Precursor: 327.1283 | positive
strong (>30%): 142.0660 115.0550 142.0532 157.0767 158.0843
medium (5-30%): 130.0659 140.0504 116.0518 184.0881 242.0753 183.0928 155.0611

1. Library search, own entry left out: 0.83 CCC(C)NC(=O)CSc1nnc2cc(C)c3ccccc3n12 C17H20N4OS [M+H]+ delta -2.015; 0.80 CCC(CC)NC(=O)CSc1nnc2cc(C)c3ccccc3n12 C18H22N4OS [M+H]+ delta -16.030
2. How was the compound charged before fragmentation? [M+H]+
3. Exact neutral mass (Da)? 326.1201
4. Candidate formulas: C12H22O10 (-0.8 ppm), C17H18N4OS (+2.7 ppm), C13H26O5S2 (-3.5 ppm); 53 CHNOPSFCl formulas within 10 ppm
5. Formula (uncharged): C17H18N4OS
6. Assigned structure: Cc1cc2nnc(SC(C)C(=O)NC3CC3)n2c2ccccc12
7. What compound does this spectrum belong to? N-cyclopropyl-2-({5-methyl-[1,2,4]triazolo[4,3-a]quinolin-1-yl}sulfanyl)propanamide
8. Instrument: Bruker timsTOF Pro 2
9. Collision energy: 60 eV
10. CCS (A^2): 175.2
